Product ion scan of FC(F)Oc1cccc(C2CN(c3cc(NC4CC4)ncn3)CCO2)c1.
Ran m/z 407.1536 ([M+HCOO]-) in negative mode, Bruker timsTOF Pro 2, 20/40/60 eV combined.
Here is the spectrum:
30-100%: 361.1480 [C18H19F2N4O2-]. 5-30%: 119.0489 [C8H7O-] / 132.0563 [C7H6N3-] / 137.0412 [C8H6FO-] / 185.0409 / 311.1528 / 341.1385 [C18H18FN4O2-]. 0-5%: 107.0488 [C7H7O-] / 109.0271 / 193.1068 / 251.0945 / 341.1501.
Ion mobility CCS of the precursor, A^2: 204.2
